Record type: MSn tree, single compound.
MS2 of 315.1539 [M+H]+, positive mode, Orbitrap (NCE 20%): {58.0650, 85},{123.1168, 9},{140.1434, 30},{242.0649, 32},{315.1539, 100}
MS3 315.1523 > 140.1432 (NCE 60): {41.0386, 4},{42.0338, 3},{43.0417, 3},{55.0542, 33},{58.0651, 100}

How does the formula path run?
C15H24FN2O2S+ -(C6H6FNO2S)-> C9H18N+
Question: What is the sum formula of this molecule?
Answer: C15H23FN2O2S
Question: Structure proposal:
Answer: CC1(C)CC(NS(=O)(=O)c2ccccc2F)CC(C)(C)N1
Question: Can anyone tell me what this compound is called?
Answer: 2-fluoro-N-(2,2,6,6-tetramethylpiperidin-4-yl)benzenesulfonamide
